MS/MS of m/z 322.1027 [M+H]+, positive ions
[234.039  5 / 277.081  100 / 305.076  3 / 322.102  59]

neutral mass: 321.0947
formula: C15H16FN3O2S
fragments: 277.081 C14H14FN2OS+, 234.039 C12H9FNOS+
smiles: Cc1nc(Cc2ccc(F)cc2)sc1C(=O)NC(C)C(N)=O
instrument: Bruker timsTOF Pro 2
collision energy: 20 eV
ccs: 178.8
